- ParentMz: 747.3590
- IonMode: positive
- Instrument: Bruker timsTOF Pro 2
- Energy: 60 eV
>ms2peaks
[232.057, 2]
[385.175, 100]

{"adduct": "[2M+Na]+", "formula": "C19H26N2O5", "precursor_ion": "C38H52N4NaO10+", "smiles": "COc1ccc(C(=O)NCC(=O)OCC(=O)NC2CCCCC2C)cc1"}
